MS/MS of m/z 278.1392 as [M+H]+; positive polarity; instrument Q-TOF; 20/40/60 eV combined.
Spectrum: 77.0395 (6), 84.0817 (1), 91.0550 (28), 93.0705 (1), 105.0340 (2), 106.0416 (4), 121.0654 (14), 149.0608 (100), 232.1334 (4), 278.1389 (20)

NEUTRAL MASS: 277.1314
NEUTRAL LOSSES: CH2O2 (formic acid (or H2O + CO)) to 232.1334
DIAGNOSTIC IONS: 105.0340 = benzoyl; 77.0395 = phenyl
FORMULA: C15H19NO4
RDBE: 7
GROUPS: carboxylic acid, amide, methoxy, benzene ring, pyrrolidine
SMILES: COc1cc(C(=O)N2CCC(C)(C(=O)O)C2)ccc1C
NAME: 1-(3-methoxy-4-methylbenzoyl)-3-methylpyrrolidine-3-carboxylic acid
